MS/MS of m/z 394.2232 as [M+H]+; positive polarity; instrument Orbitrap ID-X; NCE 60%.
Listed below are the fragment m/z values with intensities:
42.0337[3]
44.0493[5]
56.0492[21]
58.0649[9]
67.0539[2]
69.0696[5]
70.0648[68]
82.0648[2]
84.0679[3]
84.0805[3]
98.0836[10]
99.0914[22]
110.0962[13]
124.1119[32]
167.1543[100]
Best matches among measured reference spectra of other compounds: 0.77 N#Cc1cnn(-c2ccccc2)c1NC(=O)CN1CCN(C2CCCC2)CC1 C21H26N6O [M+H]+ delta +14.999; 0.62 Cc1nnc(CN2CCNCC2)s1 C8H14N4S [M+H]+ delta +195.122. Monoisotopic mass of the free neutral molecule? 393.2165. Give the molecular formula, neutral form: C22H27N5O2. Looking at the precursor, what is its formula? C22H28N5O2+. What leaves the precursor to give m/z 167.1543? C12H9N3O2. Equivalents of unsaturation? 12. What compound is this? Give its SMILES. Cc1onc(-c2ccccc2)c1-c1nnc(CN2CCN(C3CCCC3)CC2)o1.
